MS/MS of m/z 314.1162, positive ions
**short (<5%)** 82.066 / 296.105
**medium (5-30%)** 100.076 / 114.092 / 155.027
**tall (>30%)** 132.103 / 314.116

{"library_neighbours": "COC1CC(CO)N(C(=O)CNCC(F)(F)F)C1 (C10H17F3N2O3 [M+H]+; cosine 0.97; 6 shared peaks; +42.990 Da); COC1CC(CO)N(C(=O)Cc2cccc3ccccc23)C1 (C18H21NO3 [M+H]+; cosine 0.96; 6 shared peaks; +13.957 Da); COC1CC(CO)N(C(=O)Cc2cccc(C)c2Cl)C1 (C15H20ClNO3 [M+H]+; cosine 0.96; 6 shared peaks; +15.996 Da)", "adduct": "[M+H]+", "neutral_mass": "313.1081", "formula": "C15H20ClNO4", "fragments": "155.027 C8H8ClO+, 132.103 C6H14NO2+, 114.092 C6H12NO+, 100.076 C5H10NO+", "smiles": "COc1ccc(Cl)cc1CC(=O)N1CC(OC)CC1CO", "instrument": "Bruker timsTOF Pro 2", "collision_energy": "20 eV", "ccs": "169.5"}
